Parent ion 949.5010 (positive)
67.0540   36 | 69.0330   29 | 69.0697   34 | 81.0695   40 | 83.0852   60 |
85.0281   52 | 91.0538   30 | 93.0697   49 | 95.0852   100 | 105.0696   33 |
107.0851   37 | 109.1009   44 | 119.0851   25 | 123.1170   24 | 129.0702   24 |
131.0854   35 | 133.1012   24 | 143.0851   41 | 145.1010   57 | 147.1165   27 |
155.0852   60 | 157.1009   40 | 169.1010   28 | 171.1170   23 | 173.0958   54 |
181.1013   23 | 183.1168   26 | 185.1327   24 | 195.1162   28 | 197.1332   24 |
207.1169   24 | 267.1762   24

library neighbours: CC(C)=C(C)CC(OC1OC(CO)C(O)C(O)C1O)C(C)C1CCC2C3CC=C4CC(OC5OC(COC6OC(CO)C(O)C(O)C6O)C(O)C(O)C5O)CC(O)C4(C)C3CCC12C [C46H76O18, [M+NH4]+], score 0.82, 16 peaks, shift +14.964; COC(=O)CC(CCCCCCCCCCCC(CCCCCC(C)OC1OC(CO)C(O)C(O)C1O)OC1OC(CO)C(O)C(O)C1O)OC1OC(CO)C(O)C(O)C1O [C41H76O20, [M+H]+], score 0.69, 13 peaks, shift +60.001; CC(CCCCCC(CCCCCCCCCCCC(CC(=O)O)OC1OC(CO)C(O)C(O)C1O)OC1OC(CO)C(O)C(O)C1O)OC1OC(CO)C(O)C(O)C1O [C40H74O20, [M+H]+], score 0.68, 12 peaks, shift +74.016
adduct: [M+H]+
formula: C46H76O20
fragments: 95.0852 C7H11+, 93.0697 C7H9+, 85.0281 C4H5O2+, 83.0852 C6H11+, 81.0695 C6H9+, 69.0697 C5H9+, 69.0330 C4H5O+, 67.0540 C5H7+
diagnostic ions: 69.0697 = prenyl cation
groups: alcohol, glycoside, epoxide, steroid-type tetracycle
smiles: CC(C)=C(C)CC(O)C(C)C1CCC2C3C4OC4C4(O)CC(OC5OC(CO)C(OC6OC(CO)C(OC7OC(CO)C(O)C(O)C7O)C(O)C6O)C(O)C5O)CC(O)C4(C)C3CCC12C
instrument: Orbitrap ID-X
collision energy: 60% (normalized)
